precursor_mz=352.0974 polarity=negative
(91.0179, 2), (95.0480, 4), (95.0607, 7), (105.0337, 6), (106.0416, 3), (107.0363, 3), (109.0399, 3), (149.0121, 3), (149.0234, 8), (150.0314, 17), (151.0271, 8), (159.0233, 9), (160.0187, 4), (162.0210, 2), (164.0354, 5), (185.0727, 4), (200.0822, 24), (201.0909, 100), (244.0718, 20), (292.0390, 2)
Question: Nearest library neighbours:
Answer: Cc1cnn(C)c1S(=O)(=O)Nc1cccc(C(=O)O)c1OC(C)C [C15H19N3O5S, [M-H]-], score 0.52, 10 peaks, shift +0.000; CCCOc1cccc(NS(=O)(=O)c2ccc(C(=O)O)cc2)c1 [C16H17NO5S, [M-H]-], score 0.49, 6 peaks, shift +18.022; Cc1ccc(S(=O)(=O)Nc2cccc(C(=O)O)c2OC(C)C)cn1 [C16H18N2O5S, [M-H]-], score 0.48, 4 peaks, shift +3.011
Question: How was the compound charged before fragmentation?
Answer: [M-H]-
Question: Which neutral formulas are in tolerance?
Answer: C15H19N3O5S (+0.4 ppm), C10H22F2NO8P (-1.2 ppm), C15H22ClF2NO2S (+5.4 ppm), C19H11N7O (+6.1 ppm), C12H23N3O5S2 (-9.2 ppm); 94 CHNOPSFCl formulas within 10 ppm
Question: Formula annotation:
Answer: C15H19N3O5S
Question: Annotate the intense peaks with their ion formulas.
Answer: 159.0233 C5H7N2O2S-, 151.0271 C7H5NO3-, 149.0234 C8H5O3-
Question: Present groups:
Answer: carboxylic acid, aniline nitrogen, sulfonamide, benzene ring, pyrazole
Question: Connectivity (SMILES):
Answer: CCCOc1ccc(C(=O)O)cc1NS(=O)(=O)c1c(C)cnn1C
Question: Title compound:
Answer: 3-(1,4-dimethyl-1H-pyrazole-5-sulfonamido)-4-propoxybenzoic acid
Question: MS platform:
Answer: Bruker timsTOF Pro 2
Question: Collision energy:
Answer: 40 eV
Question: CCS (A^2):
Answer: 186.2
